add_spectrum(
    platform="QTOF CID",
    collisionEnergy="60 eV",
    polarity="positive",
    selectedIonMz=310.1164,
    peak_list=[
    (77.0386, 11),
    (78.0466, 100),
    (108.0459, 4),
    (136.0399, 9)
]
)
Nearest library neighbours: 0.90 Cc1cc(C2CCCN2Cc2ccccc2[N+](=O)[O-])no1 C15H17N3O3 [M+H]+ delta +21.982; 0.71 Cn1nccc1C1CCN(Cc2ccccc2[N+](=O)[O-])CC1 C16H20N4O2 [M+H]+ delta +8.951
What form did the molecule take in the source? [M+Na]+
Neutral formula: C15H17N3O3
Is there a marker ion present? 77.0386 = phenyl
Double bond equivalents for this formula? 9
2D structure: Cc1cc(CN(Cc2ccccc2[N+](=O)[O-])C2CC2)no1
